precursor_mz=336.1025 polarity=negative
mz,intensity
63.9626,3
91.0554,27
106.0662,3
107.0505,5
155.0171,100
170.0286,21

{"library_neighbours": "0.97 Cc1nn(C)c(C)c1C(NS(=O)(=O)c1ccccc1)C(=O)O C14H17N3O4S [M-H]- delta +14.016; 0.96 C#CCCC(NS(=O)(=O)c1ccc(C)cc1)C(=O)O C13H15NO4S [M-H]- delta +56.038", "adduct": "[M-H]-", "neutral_mass": "337.1096", "formula": "C15H19N3O4S", "fragments": "170.0286 C7H8NO2S-, 155.0171 C7H7O2S-, 91.0554 C7H7-", "smiles": "Cc1ccc(S(=O)(=O)NC(C(=O)O)c2c(C)nn(C)c2C)cc1", "instrument": "Bruker timsTOF Pro 2", "collision_energy": "40 eV", "ccs": "177.1"}
